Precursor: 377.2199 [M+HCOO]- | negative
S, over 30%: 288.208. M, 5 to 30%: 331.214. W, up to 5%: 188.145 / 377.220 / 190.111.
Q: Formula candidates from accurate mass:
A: C11H28N10S (-0.6 ppm), C18H28N4O2 (+1.4 ppm), C13H29ClN8 (+4.0 ppm), C13H26F2N8 (-9.5 ppm); 15 CHNOPSFCl formulas within 10 ppm
Q: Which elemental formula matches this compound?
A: C18H28N4O2
Q: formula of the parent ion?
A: C19H29N4O4-
Q: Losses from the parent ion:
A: CH2O2 (formic acid from the adduct) to 331.214
Q: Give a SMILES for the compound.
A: CC(NC(N)=O)C(=O)NCc1ccc(CN2CCCCCC2)cc1
Q: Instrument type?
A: Bruker timsTOF Pro 2
Q: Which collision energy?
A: 20/40/60 eV combined
Q: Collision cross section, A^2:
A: 202.1
